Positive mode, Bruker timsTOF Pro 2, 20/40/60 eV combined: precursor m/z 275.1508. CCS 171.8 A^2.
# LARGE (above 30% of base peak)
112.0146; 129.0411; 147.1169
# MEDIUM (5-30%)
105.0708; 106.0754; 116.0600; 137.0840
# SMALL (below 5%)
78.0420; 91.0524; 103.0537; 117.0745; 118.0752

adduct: [M+H]+
formula: C14H18N4O2
rdbe: 8
groups: amide, benzene ring
name: 5-oxo-N-{1-[4-(propan-2-yl)phenyl]ethyl}-2,5-dihydro-1H-1,2,4-triazole-3-carboxamide
smiles: CC(C)c1ccc(C(C)NC(=O)c2nc(=O)[nH][nH]2)cc1
